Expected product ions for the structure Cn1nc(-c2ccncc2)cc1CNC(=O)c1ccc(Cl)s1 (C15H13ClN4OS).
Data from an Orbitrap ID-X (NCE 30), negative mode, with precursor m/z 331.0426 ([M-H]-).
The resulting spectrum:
54.034 2
80.980 8 C4HS-
116.956 100 C4H2ClS-
158.072 33 C9H8N3-
202.061 2
295.065 3 C15H11N4OS-
331.042 3 C15H12ClN4OS-
